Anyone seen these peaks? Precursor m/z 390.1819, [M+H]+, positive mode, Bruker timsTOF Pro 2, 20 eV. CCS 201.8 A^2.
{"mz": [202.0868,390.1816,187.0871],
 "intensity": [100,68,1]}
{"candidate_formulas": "C16H28F4NO3P (+0.8 ppm), C23H23N3O3 (+1.8 ppm), C14H31NO9S (+6.9 ppm); 93 CHNOPSFCl formulas within 10 ppm", "formula": "C23H23N3O3", "precursor_ion": "C23H24N3O3+", "fragments": "202.0868 C12H12NO2+", "smiles": "O=C1CCCN1Cc1ccc(C(=O)N2CCC3(C2)C(=O)Nc2ccccc23)cc1"}
